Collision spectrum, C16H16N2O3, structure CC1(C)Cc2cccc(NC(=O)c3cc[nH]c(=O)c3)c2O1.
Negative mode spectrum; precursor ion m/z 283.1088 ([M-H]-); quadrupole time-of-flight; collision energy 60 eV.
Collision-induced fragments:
M (5–30 %): 131.0367 [C8H5NO-], 172.0401 [C10H6NO2-], 93.0220 [C5H3NO-], 131.0460, 158.0615 [C10H8NO-], 162.0913 [C10H12NO-]. S (> 30 %): 119.0250 [C6H3N2O-], 188.0716 [C11H10NO2-], 94.0287 [C5H4NO-], 172.0754 [C11H10NO-], 147.0329 [C8H5NO2-].
